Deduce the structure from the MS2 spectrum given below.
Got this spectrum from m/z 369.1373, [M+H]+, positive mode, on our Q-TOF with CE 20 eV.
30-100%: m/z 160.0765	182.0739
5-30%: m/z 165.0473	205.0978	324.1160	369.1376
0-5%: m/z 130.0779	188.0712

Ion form [M+H]+; neutral M computed as 369.1373 - 1.0073 = 368.1300.
Mass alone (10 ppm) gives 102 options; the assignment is C21H21ClN2O2, error +2.4 ppm, RDBE 12.
Reading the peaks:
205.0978 C11H13N2O2+, loss of C10H9Cl
188.0712 C11H10NO2+, loss of C10H12ClN
182.0739 C10H13ClN+, loss of C11H9NO2
165.0473 C10H10Cl+, loss of C11H12N2O2
160.0765 C10H10NO+, loss of C11H12ClNO
For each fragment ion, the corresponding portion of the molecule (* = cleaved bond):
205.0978 *NC(=O)Cc1c[nH]c2ccc(OC)cc12
188.0712 *C(=O)Cc1c[nH]c2ccc(OC)cc12
182.0739 *NCC1(c2cccc(Cl)c2)CC1
165.0473 *CC1(c2cccc(Cl)c2)CC1
Record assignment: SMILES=C1(CNC(=O)Cc2c[nH]c3ccc(OC)cc23)(c2cccc(Cl)c2)CC1; formula=C21H21ClN2O2
